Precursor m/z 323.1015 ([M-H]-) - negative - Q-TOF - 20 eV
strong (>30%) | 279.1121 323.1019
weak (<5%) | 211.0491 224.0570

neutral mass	324.1086
candidate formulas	C16H15F3N2O2 (+0.7 ppm), C13H16F4N2O3 (-2.9 ppm), C12H22FN2O3PS (+4.6 ppm), C9H12F4N8O (+5.4 ppm), C13H16N4O6 (+5.5 ppm); 64 CHNOPSFCl formulas within 10 ppm
formula	C16H15F3N2O2
precursor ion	C16H14F3N2O2-
fragments	279.1121 C15H14F3N2-
neutral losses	CO2 (carbon dioxide) to 279.1121
groups	carboxylic acid; benzene ring; pyridine; pyrrolidine; trifluoromethyl
smiles	CC1(C(=O)O)CCN(c2ccnc3cc(C(F)(F)F)ccc23)C1
